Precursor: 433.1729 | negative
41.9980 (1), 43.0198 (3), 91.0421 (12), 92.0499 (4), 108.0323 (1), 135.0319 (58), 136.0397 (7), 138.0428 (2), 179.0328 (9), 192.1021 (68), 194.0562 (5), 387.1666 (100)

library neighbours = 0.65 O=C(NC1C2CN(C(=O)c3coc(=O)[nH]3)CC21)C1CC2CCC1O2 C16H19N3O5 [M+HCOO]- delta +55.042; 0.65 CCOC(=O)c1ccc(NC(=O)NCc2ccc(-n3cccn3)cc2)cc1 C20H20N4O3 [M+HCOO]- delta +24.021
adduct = [M+HCOO]-
candidate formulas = C19H24N4O5 (+0.1 ppm), C17H26F2N4O2S (+0.6 ppm), C16H28ClF3N2O3 (+1.7 ppm), C12H30ClN6O4P (-2.0 ppm); 47 CHNOPSFCl formulas within 5 ppm
formula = C19H24N4O5
fragments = 387.1666 C19H23N4O5-, 194.0562 C8H8N3O3-, 192.1021 C11H14NO2-, 179.0328 C7H5N3O3-, 92.0499 C6H6N-, 91.0421 C6H5N-
smiles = CCCCOC(=O)c1ccc(NC(=O)CNC(=O)c2cn(C)nc2OC)cc1
instrument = Orbitrap ID-X
collision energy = stepped or merged NCE 15/20/60
